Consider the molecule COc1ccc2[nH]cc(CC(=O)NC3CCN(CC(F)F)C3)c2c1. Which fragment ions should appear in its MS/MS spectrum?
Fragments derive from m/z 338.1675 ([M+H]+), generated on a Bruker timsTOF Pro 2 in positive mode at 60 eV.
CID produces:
145.0528	100
160.0764	91
117.0582	54
134.0788	16 (C6H10F2N+)
92.0318	5 (C3H4F2N+)
90.0474	5
89.0400	3
132.0628	2 (C6H8F2N+)
CCS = 179.0
